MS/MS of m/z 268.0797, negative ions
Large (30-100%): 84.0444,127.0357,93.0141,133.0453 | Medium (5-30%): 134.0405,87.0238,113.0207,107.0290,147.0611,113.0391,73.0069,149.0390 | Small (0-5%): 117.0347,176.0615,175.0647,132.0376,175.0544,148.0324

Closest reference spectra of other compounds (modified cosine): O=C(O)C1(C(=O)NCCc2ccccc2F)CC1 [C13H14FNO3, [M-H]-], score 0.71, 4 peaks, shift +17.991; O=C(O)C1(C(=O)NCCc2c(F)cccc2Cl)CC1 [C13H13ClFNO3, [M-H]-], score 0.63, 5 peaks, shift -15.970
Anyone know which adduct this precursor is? [M-H]-
Neutral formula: C13H13F2NO3
Peak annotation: 134.0405 C8H5FN-, 127.0357 C7H5F2-, 93.0141 C6H2F-, 87.0238 C7H3-, 84.0444 C4H6NO-
Structure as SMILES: C(=O)(NCCc1c(F)cccc1F)C1(C(=O)O)CC1
Name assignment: 1-{[2-(2,6-difluorophenyl)ethyl]carbamoyl}cyclopropane-1-carboxylic acid
Instrument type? Bruker timsTOF Pro 2
Energy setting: 60 eV
CCS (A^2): 162.1
